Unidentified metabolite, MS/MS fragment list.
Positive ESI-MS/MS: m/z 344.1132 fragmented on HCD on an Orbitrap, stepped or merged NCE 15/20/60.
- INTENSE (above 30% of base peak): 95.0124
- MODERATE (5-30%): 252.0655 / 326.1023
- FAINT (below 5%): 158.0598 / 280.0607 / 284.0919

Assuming [M+H]+, subtracting the adduct gives 344.1132 - 1.0073 = 343.1059 Da for the neutral.
Formula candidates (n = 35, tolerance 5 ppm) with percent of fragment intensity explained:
C9H19FN5O6P +0.7 ppm, 100%
C18H17NO6 +1.0 ppm, 99%
C11H17N7O4S -1.0 ppm, 100%
C12H18N5O5P +4.0 ppm, 100%
Tied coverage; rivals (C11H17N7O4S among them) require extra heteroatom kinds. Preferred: C18H17NO6, +1.0 ppm, RDBE 11.
Sub-formulas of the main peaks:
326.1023 C18H16NO5+, loss of water (H2O)
284.0919 C16H14NO4+, loss of C2H4O2
252.0655 C15H10NO3+, loss of C3H8O3
95.0124 C5H3O2+, loss of C13H15NO4
Final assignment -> ethyl {3-[2-(furan-2-yl)-2-oxoethyl]-3-hydroxy-2-oxo-2,3-dihydro-1H-indol-1-yl}acetate, C18H17NO6, CCOC(=O)CN1C(=O)C(O)(CC(=O)c2ccco2)c2ccccc21
